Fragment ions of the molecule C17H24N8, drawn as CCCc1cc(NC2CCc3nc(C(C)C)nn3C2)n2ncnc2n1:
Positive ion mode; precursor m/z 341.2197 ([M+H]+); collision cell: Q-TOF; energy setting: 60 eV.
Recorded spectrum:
mid-size peaks (5-30%): 186.077 [C9H8N5+] 162.102 [C9H12N3+] 136.087 [C7H10N3+] 122.072 [C6H8N3+] 109.051 95.061 [C5H7N2+] 78.034
big peaks (above 30% of base peak): 216.125 [C11H14N5+] 178.109 [C8H12N5+] 164.118 [C9H14N3+] 149.094 [C8H11N3+] 149.070 [C6H7N5+] 148.088 [C8H10N3+] 137.083 [C6H9N4+] 95.035 68.050 [C4H6N+]
